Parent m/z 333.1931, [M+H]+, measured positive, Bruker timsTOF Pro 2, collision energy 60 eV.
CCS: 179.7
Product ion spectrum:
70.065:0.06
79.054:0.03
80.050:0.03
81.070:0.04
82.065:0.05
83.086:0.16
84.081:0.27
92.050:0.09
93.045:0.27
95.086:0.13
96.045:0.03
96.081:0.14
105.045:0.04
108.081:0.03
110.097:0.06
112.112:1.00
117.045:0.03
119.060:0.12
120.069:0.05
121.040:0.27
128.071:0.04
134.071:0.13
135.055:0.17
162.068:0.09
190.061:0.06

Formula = C17H24N4O3
Groups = methoxy, urea, piperidine, furan, pyrazole
Smiles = CC1(COC)CCN(C(=O)Nc2cn(C)nc2-c2ccco2)CC1
